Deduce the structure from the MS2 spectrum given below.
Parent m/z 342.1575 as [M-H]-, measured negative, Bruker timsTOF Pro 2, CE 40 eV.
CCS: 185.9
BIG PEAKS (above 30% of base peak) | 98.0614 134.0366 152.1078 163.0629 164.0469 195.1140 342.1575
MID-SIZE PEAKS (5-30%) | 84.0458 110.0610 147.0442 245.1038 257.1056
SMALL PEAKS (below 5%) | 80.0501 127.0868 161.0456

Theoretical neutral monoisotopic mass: 343.1644. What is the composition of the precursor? C17H20N5O3-. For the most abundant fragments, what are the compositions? 257.1056 C13H13N4O2-, 195.1140 C10H15N2O2-, 163.0629 C7H7N4O-, 152.1078 C9H14NO-, 134.0366 C6H4N3O-, 110.0610 C6H8NO-, 98.0614 C5H8NO-, 84.0458 C4H6NO-. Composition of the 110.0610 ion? C6H8NO-. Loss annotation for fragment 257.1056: C4H7NO. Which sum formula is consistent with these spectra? C17H21N5O3. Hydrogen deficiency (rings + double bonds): 10. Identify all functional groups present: amide, piperidine, furan. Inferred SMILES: O=C(NCc1nc(-c2ccco2)n[nH]1)C1CCCN(C(=O)C2CC2)C1.
